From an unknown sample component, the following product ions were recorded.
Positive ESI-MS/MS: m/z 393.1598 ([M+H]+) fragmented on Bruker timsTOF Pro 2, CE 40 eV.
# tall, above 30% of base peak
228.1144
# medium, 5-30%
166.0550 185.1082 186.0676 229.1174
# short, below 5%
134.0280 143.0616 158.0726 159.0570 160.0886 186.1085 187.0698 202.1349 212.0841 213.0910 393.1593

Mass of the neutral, [M+H]+ basis: 393.1598 - 1.0073 = 392.1525 Da
Formula: C18H24N4O4S, +1.8 ppm, RDBE 9 (one of 130 candidates at 10 ppm).
Assigned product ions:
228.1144 C13H14N3O+, loss of C5H11NO3S
186.0676 C10H8N3O+, loss of C8H17NO3S
185.1082 C12H13N2+, loss of C6H12N2O4S
166.0550 C5H12NO3S+, loss of C13H13N3O
Assigned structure COC1CS(=O)(=O)CC1NC(=O)Nc1cnn(-c2ccccc2)c1C(C)C; molecular formula C18H24N4O4S.
